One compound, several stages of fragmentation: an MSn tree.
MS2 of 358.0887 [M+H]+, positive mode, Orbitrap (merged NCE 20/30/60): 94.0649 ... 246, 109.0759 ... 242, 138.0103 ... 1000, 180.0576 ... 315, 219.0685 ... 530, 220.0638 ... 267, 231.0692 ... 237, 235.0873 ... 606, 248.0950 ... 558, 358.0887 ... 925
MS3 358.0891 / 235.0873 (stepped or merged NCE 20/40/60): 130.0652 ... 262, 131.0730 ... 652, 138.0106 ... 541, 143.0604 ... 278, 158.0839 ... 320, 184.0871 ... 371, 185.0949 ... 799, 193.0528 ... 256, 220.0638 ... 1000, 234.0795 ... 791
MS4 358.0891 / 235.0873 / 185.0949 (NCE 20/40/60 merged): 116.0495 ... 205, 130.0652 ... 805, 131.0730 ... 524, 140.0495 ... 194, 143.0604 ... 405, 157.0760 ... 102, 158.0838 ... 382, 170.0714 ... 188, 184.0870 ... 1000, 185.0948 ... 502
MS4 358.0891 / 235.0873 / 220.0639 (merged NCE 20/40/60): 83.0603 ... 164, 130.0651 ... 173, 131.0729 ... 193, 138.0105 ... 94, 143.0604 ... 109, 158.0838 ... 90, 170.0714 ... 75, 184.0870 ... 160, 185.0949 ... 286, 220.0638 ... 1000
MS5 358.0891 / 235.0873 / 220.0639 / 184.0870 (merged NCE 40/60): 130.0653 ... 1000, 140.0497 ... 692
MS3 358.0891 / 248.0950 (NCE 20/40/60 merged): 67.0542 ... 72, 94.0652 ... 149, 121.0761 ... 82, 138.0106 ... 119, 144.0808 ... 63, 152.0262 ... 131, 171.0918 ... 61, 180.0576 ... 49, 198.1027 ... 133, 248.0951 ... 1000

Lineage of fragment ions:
C17H17ClN5S+, minus C5H3N2S gives C12H14ClN3+, minus CH3Cl gives C11H11N3+
C17H17ClN5S+, minus C5H3N2S gives C12H14ClN3+, minus CH3 gives C11H11ClN3+, minus ClH gives C11H10N3+
C17H17ClN5S+, minus C4H2N2S gives C13H15ClN3+
FORMULA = C17H16ClN5S
NAME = 2-({[1-(2-chlorophenyl)-5-(propan-2-yl)-1H-pyrazol-4-yl]amino}methyl)-1,3-thiazole-4-carbonitrile
SMILES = CC(C)c1c(NCc2nc(C#N)cs2)cnn1-c1ccccc1Cl
